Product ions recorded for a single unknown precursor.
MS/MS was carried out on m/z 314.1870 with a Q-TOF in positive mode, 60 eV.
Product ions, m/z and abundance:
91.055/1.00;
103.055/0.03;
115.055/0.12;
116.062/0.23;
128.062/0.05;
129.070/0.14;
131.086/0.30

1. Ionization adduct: [M+H]+
2. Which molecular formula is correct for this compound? C18H23N3O2
3. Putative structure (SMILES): c1(C)noc(C2CCC(CNC3CCc4ccccc4C3)O2)n1
